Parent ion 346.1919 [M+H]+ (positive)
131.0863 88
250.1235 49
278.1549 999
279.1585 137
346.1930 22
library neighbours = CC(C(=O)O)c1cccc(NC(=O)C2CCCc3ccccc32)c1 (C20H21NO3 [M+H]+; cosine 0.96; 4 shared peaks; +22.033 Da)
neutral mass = 345.1841
formula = C22H23N3O
precursor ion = C22H24N3O+
smiles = N(Cc1ccc(Cn2cccn2)cc1)C(=O)C1(c2ccccc2)CCC1
instrument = Bruker timsTOF Pro 2
collision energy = 20 eV
ccs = 180.7
